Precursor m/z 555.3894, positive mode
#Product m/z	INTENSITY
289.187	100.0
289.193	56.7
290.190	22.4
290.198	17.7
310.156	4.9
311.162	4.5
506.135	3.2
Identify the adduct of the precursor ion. [2M+Na]+
Neutral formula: C15H26N2O2
Instrument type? Bruker timsTOF Pro 2
Collision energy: 20 eV
Collision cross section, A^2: 239.7
